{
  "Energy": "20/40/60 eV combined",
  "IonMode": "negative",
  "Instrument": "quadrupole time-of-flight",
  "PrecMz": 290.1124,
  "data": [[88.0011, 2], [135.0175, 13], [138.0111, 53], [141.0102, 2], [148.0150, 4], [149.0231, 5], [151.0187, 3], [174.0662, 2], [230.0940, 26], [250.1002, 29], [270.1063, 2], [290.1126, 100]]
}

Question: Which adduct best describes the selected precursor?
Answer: [M-H]-
Question: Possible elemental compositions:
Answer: C12H16F3N3O2 (+0.7 ppm), C12H19F2N3OS (-6.9 ppm), C8H12F3N9 (+10.0 ppm); 24 CHNOPSFCl formulas within 10 ppm
Question: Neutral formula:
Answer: C12H16F3N3O2
Question: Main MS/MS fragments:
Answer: 250.1002 C12H13FN3O2-, 230.0940 C12H12N3O2-, 138.0111 C5HFN3O-
Question: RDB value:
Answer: 5
Question: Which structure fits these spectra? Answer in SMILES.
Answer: FC(F)(F)c1[nH]cnc1C(=O)NCC1CCCCC1O
